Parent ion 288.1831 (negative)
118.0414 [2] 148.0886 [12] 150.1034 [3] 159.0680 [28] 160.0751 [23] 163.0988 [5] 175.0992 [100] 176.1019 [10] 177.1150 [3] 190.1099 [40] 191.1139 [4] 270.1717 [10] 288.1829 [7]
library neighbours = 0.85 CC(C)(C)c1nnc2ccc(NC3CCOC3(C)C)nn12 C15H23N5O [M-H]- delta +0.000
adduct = [M-H]-
neutral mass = 289.1903
candidate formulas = C15H23N5O (+0.4 ppm), C15H31NS2 (+2.0 ppm), C12H24FN5O2 (-3.6 ppm), C10H23F4N5 (+4.9 ppm), C14H28ClN3O (-5.9 ppm); 8 CHNOPSFCl formulas within 10 ppm
formula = C15H23N5O
precursor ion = C15H22N5O-
neutral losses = H2O (water) to 270.1717
rdbe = 7
smiles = CC(C)(C)c1nnc2ccc(NCC3CCC(O)C3)nn12
instrument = Bruker timsTOF Pro 2
collision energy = 40 eV
ccs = 175.3
